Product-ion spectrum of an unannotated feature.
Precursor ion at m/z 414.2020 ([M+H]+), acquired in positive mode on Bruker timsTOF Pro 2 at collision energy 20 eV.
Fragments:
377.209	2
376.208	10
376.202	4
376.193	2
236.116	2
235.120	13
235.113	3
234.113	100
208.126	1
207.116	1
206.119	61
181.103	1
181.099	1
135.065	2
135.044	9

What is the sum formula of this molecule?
C22H27N3O5
Structure, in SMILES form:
COc1ccccc1C(=O)NC(C(=O)N1CCN(C(=O)c2ccco2)CC1)C(C)C
